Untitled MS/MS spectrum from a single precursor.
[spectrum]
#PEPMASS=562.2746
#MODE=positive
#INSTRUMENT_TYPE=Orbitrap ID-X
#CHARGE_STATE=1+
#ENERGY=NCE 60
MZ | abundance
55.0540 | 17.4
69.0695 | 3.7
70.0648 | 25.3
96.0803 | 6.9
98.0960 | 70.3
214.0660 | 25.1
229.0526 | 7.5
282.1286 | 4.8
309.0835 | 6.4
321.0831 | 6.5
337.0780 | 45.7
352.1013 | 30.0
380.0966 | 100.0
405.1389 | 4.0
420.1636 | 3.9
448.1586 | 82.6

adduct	[M+H]+
precursor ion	C27H35F3N7O3+
formula	C27H34F3N7O3
class	Organoheterocyclic compounds > Pyrimidodiazepines
smiles	COc1cc(C(=O)NC2CCN(C)CC2)c(F)cc1Nc1ncc2c(n1)N(C1CCCC1)CC(F)(F)C(=O)N2C
